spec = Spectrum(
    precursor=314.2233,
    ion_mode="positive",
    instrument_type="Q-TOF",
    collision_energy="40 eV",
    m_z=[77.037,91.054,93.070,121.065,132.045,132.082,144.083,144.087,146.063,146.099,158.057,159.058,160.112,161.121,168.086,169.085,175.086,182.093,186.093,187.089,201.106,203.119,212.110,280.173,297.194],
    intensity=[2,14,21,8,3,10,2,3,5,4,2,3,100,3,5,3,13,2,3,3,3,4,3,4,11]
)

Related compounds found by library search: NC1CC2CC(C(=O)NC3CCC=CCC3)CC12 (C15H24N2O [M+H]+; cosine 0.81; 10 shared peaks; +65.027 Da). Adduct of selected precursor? [M+H]+. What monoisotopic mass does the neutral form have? 313.2154. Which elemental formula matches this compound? C19H27N3O. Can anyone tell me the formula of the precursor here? C19H28N3O+. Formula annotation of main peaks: 160.112 C11H14N+, 93.070 C7H9+, 91.054 C7H7+. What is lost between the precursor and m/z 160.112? C8H14N2O. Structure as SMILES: NCCc1ccc2c(c1)CCCN2C(=O)C1CC2CC(N)C2C1. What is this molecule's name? 3-[6-(2-aminoethyl)-1,2,3,4-tetrahydroquinoline-1-carbonyl]bicyclo[3.2.0]heptan-6-amine.
